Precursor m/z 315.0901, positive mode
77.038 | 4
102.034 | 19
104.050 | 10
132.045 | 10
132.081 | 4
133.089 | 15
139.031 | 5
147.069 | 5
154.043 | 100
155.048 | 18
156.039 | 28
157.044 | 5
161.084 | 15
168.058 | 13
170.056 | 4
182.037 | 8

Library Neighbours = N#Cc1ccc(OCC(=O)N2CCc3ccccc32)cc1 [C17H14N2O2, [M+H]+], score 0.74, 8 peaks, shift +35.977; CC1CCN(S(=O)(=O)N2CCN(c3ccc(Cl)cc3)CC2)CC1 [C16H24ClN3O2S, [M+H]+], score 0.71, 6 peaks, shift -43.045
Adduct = [M+H]+
Formula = C17H15ClN2O2
Smiles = Cc1cc(Cl)cc(C)c1NC(=O)COc1ccc(C#N)cc1
Instrument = Bruker timsTOF Pro 2
Collision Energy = 40 eV
Ccs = 181.6
